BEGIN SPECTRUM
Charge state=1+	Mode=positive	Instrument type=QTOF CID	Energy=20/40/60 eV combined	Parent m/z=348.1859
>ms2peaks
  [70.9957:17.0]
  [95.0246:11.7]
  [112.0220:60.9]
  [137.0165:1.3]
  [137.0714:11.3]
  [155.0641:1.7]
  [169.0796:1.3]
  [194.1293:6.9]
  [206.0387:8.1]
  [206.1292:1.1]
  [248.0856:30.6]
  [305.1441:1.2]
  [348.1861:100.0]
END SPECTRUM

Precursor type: [M+H]+. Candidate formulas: C18H31Cl2NO (+1.0 ppm), C17H25N5OS (+1.8 ppm), C15H27FN3O3P (+3.5 ppm); 35 CHNOPSFCl formulas within 10 ppm. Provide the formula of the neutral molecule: C17H25N5OS. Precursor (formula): C17H26N5OS+. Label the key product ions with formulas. 137.0714 C7H9N2O+, 112.0220 C5H6NS+, 95.0246 C4H3N2O+. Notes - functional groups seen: amide; tertiary amine; pyrazole; thiazole. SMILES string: CCCn1nccc1C(=O)N1CCCN(Cc2csc(C)n2)CC1.
